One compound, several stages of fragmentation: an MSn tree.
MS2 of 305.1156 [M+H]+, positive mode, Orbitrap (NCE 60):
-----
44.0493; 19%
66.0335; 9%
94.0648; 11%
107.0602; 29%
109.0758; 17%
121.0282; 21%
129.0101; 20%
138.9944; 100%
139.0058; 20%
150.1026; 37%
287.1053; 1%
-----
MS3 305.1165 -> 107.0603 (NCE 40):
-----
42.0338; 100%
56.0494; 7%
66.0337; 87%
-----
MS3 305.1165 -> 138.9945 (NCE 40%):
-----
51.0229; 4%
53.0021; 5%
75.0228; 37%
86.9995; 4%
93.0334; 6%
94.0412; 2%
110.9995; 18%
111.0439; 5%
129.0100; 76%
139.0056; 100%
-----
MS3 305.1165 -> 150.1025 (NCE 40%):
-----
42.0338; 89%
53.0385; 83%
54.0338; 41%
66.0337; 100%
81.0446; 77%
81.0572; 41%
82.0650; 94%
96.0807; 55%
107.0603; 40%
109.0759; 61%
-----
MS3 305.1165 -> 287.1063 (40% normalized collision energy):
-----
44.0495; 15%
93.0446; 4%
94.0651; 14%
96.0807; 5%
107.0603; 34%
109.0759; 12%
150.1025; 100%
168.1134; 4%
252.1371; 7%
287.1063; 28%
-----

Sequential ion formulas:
C15H18ClN4O+ -(C9H11ClN2O)-> C6H7N2+
C15H18ClN4O+ -(C8H14N4)-> C7H4ClO+
C15H18ClN4O+ -(C7H6ClNO)-> C8H12N3+
C15H18ClN4O+ -(H2O)-> C15H16ClN4+
1. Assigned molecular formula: C15H17ClN4O
2. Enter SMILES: c1(C)cc(N(C)C)nc(CNC(=O)c2cccc(Cl)c2)n1
